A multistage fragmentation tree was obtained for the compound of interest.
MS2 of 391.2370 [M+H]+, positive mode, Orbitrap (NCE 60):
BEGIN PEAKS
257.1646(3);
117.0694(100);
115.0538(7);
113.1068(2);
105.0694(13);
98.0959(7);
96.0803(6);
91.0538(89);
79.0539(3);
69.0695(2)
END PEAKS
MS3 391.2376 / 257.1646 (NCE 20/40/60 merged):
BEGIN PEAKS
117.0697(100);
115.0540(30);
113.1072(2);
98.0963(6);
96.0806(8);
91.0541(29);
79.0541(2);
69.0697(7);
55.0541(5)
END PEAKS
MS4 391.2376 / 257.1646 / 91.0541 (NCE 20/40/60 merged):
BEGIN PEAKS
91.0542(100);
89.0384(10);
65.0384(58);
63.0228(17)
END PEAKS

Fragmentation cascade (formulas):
C25H31N2O2+, minus C9H10O gives C16H21N2O+, minus C9H14N2O gives C7H7+
formula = C25H30N2O2
smiles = CCC(CC)(C1=NC(Cc2ccccc2)CO1)C1=NC(Cc2ccccc2)CO1
